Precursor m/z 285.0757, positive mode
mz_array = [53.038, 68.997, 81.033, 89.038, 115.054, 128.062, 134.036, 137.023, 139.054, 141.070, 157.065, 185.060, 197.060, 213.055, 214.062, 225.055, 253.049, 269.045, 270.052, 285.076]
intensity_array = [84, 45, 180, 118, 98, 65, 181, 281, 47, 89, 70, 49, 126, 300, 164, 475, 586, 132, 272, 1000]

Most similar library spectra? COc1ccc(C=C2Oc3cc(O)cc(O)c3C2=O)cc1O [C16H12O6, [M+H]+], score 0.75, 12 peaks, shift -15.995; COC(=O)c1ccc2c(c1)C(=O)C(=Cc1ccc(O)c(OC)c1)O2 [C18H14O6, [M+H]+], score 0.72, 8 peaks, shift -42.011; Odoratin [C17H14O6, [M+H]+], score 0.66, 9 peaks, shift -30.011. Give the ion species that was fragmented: [M+H]+. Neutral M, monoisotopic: 284.0685. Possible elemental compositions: C16H12O5 (-0.2 ppm), C10H5FN10 (+0.5 ppm), C8H14ClFN4O4 (-1.2 ppm); 23 CHNOPSFCl formulas within 5 ppm. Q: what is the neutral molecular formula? C16H12O5. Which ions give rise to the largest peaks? 270.052 C15H10O5+; 253.049 C15H9O4+; 225.055 C14H9O3+; 134.036 C8H6O2+; 81.033 C5H5O+. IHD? 11. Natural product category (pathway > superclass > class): Shikimates and Phenylpropanoids > Isoflavonoids. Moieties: phenol, methoxy, benzene ring. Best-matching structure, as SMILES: COc1cc(-c2coc3cc(O)ccc3c2=O)ccc1O. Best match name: 3'-Methoxydaidzein. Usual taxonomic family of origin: Fabaceae. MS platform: Orbitrap ID-X, MSn scans merged into one pseudo-MS2. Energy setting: merged NCE 20/40/45/60.
